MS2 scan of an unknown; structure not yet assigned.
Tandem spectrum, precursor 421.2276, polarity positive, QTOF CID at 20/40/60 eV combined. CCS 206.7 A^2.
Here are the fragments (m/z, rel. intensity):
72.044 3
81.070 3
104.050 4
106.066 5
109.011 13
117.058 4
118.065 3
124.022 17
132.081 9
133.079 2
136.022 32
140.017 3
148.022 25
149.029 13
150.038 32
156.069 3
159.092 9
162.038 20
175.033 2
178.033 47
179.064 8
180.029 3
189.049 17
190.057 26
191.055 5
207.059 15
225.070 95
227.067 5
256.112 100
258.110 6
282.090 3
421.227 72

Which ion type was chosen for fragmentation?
[M+H]+
Theoretical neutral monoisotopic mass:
420.2195
Which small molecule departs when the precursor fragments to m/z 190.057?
C11H23N2O3
Formula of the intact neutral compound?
C21H32N4O3S
Present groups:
aniline nitrogen, sulfonamide, urea, benzene ring, piperazine
Identify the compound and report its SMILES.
CNS(=O)(=O)c1ccccc1N1CCN(C(=O)NCCC2CC3CCC2C3)CC1
